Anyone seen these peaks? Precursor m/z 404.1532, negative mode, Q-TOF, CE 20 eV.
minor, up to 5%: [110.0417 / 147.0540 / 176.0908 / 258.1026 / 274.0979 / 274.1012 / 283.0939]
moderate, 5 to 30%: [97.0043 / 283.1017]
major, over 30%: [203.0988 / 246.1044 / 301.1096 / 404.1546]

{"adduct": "[M-H]-", "formula": "C22H20FN5O2", "smiles": "CC(C)c1c(C(=O)NCc2nc(-c3ccccc3)no2)cnn1-c1ccc(F)cc1"}
